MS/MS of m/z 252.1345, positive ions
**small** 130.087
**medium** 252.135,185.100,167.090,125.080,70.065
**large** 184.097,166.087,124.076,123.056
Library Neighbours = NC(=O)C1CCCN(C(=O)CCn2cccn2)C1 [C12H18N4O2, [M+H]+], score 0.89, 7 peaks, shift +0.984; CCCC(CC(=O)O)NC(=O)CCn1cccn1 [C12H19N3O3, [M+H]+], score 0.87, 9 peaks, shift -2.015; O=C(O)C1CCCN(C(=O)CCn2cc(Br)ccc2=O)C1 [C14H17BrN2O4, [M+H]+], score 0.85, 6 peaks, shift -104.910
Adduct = [M+H]+
Candidate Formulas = C12H17N3O3 (+0.9 ppm), C10H19F2N3S (+1.8 ppm), C10H22NO4P (-5.7 ppm); 9 CHNOPSFCl formulas within 10 ppm
Formula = C12H17N3O3
Precursor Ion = C12H18N3O3+
Fragments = 184.097 C9H14NO3+; 166.087 C9H12NO2+; 130.087 C6H12NO2+; 124.076 C7H10NO+; 123.056 C6H7N2O+; 70.065 C4H8N+
Diagnostic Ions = 70.065 = pyrrolinium (proline/pyrrolidine immonium)
Smiles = O=C(O)CC1CCCN1C(=O)CCn1cccn1
Name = 2-{1-[3-(1H-pyrazol-1-yl)propanoyl]pyrrolidin-2-yl}acetic acid
Instrument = Bruker timsTOF Pro 2
Collision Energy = 20 eV
Ccs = 152.3
